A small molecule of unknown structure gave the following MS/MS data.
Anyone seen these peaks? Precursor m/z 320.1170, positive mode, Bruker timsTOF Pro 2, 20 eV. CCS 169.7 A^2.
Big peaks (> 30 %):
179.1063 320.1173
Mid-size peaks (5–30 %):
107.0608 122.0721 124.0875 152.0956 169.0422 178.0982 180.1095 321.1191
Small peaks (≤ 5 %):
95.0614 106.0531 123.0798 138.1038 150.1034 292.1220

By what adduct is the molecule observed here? [M+H]+. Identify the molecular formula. C16H18ClN3O2. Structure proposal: Cc1cc(Cl)ccc1OC(C)C(=O)N1CCc2[nH]ncc2C1.
